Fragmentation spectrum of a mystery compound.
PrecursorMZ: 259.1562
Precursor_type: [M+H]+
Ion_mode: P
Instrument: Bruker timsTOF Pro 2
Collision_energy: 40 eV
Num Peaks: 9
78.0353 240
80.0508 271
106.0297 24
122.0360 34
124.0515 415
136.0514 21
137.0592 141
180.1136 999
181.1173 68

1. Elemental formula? C14H18N4O
2. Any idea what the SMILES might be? n1(C)nc(CC(C)C)cc1NC(=O)c1ccccn1
